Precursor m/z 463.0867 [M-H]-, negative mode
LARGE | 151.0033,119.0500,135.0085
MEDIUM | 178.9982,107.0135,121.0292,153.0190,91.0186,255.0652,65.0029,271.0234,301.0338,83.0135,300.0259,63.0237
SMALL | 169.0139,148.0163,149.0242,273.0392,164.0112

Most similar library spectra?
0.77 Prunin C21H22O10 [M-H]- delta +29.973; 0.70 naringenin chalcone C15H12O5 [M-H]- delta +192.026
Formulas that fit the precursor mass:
C20H22Cl2N6OS (-2.8 ppm), C21H20O12 (-3.2 ppm), C23H23ClFO5P (-3.4 ppm); 204 CHNOPSFCl formulas within 5 ppm
Predicted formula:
C21H20O12
How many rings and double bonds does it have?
12
Which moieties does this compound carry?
phenol; alcohol; glycoside; benzene ring
Q: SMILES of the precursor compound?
OC1C(CO)OC(Oc2ccc(-c3oc4cc(O)cc(O)c4c(=O)c3O)cc2O)C(O)C1O
Putative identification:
Spiraeoside
Organism(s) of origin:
Allium cepa, Filipendula ulmaria, Pseudognaphalium affine, Filipendula vulgaris and 3 more
MS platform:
Orbitrap ID-X
Energy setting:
NCE 60
